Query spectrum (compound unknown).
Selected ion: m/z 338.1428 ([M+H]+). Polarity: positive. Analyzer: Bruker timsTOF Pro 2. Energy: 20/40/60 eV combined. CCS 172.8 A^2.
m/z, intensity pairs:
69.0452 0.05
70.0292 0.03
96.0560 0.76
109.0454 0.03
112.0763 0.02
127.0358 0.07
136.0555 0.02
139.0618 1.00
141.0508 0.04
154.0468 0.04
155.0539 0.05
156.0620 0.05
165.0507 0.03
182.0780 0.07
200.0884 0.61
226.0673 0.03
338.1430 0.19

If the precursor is [M+H]+, then M = 338.1428 - 1.0073 = 337.1355 Da.
Elemental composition C15H17F2N5O2 (+1.5 ppm, RDBE 9), picked from 50 formulas within 10 ppm.
The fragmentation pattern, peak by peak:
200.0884 C10H12F2NO+, loss of C5H6N4O
182.0780 C10H10F2N+, loss of C5H8N4O2
156.0620 C8H8F2N+, loss of C7H10N4O2
139.0618 C5H7N4O+, loss of C10H11F2NO
127.0358 C7H5F2+, loss of C8H13N5O2
96.0560 C4H6N3+, loss of C11H12F2N2O2
69.0452 C3H5N2+, loss of C12H13F2N3O2
Identified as Fc1ccc(C2CN(C(=O)NCc3ncn(C)n3)CCO2)cc1F (molecular formula C15H17F2N5O2).
Similar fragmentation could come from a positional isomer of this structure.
